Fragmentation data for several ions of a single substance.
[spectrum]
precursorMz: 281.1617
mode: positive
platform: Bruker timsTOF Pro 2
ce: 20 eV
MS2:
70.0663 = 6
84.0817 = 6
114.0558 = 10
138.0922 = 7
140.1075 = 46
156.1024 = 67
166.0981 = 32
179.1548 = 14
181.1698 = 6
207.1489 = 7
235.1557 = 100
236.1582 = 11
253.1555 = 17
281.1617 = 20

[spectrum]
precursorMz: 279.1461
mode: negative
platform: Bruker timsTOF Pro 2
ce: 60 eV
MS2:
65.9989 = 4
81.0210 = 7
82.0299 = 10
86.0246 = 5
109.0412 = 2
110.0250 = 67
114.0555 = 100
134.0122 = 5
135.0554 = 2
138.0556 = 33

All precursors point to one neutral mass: 280.1544 from 281.1617 as [M+H]+; 280.1534 from 279.1461 as [M-H]-.
FORMULA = C13H20N4O3
FRAGMENTS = from the [M-H]- precursor, 114.0555 C5H8NO2-; 110.0250 C5H4NO2-; 86.0246 C3H4NO2-; 82.0299 C4H4NO-; 81.0210 C2HN4-
SMILES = CC(C)CCn1cc(C(=O)N2CCCC2C(=O)O)nn1
